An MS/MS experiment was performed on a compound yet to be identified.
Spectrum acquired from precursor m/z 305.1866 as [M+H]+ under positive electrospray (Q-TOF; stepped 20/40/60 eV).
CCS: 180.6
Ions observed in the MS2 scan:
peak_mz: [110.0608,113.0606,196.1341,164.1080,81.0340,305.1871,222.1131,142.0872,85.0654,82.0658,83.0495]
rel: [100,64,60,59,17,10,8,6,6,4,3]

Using [M+H]+, the arithmetic 305.1866 - 1.0073 gives 304.1793 Da for M.
We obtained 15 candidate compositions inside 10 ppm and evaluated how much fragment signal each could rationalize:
C17H24N2O3 +2.1 ppm, 100%
C11H25N6O2P +5.5 ppm, 100%
C10H21FN8O2 +7.1 ppm, 100%
Tied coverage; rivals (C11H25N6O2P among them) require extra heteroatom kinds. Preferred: C17H24N2O3, +2.1 ppm, RDBE 7.
Consistent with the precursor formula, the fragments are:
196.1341 C11H18NO2+, loss of C6H7NO
164.1080 C10H14NO+, loss of C7H11NO2
142.0872 C7H12NO2+, loss of C10H13NO
113.0606 C6H9O2+, loss of C11H16N2O
110.0608 C6H8NO+, loss of C11H17NO2
85.0654 C5H9O+, loss of C12H16N2O2
81.0340 C5H5O+, loss of C12H20N2O2
Spectrum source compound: COCC1(C(=O)N2CCC(Oc3ccncc3C)CC2)CC1, C17H24N2O3.
